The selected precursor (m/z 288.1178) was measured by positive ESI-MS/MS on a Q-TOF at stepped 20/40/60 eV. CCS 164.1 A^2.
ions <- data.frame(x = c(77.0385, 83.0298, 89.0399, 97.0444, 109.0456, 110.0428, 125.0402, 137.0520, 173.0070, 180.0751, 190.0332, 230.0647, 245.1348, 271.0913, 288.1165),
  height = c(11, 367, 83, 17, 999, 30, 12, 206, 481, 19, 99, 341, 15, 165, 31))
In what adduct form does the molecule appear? [M+NH4]+
Exact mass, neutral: 270.0838
Candidate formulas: C12H15FN2O2S (+0.5 ppm), C20H11F (-1.9 ppm), C9H16F2N2O3S (-3.7 ppm), C15H14N2OS (+4.8 ppm); 28 CHNOPSFCl formulas within 10 ppm
Molecular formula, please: C12H15FN2O2S
Proposed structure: O=S(=O)(NC(CC)CC#N)c1c(C)cccc1F
